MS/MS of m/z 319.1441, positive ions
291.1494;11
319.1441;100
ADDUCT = [M+H]+
NEUTRAL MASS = 318.1368
CANDIDATE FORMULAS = C20H18N2O2 (0.0 ppm), C10H16F2N8O2 (+1.2 ppm), C10H24F2N4OS2 (+2.7 ppm), C9H21ClF2N6O2 (-4.5 ppm); 22 CHNOPSFCl formulas within 5 ppm
FORMULA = C20H18N2O2
PRECURSOR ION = C20H19N2O2+
FRAGMENTS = 291.1494 C19H19N2O+
SMILES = c1(OC)cccc(-c2cc(C(=O)NC3CC3)c3ccccc3n2)c1
INSTRUMENT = Orbitrap ID-X
COLLISION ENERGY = NCE 20
